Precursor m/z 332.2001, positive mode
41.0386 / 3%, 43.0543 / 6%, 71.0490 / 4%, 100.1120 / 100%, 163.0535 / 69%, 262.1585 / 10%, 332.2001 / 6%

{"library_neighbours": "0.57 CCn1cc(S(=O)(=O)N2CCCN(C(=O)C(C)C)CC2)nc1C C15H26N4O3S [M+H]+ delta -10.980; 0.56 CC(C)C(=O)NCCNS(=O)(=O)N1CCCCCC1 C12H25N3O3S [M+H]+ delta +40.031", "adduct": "[M+H]+", "neutral_mass": "331.1930", "candidate_formulas": "C15H29N3O3S (-0.4 ppm), C13H23F2N7O (-1.2 ppm), C12H27F2N3O5 (+2.9 ppm), C17H30ClNO3 (+4.2 ppm); 11 CHNOPSFCl formulas within 5 ppm", "formula": "C15H29N3O3S", "precursor_ion": "C15H30N3O3S+", "smiles": "CC(C)C(=O)N1CCCN(S(=O)(=O)N2CCCCC2C)CC1", "instrument": "Orbitrap ID-X", "collision_energy": "NCE 30"}
